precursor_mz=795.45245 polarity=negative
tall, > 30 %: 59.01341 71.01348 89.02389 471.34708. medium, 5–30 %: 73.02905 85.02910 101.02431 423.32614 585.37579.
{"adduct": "[M+HCOO]-", "neutral_mass": "750.4554", "formula": "C41H66O12", "diagnostic_ions": "59.01341 = acetate or sugar cross-ring ion", "class": "Lipids and lipid-like molecules > Prenol lipids > Triterpenoids", "smiles": "CC1OC(OC2C(OC3CCC4(C)C(CCC5(C)C4CC=C4C6CC(C)(C)CCC6(C(=O)O)CCC45C)C3(C)CO)OCC(O)C2O)C(O)C(O)C1O", "name": "alpha-Hederin", "instrument": "Orbitrap ID-X", "collision_energy": "60% (normalized)"}
